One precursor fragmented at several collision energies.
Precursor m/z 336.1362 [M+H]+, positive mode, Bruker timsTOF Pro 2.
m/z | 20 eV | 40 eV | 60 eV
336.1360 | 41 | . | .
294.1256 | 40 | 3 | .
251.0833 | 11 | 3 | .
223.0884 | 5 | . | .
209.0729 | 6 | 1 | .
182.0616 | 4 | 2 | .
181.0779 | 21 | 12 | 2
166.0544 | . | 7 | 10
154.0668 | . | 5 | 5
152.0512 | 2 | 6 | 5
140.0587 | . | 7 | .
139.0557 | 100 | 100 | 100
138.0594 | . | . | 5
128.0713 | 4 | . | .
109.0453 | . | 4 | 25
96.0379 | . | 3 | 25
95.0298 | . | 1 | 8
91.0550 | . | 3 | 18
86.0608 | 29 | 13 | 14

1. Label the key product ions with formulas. 294.1256 C14H17FN3O3+, 251.0833 C12H12FN2O3+, 181.0779 C9H10FN2O+, 139.0557 C8H8FO+, 109.0453 C7H6F+, 86.0608 C4H8NO+
2. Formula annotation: C16H18FN3O4
3. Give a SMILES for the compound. COc1ccc(Cc2noc(C3CN(C(C)=O)CCO3)n2)c(F)c1
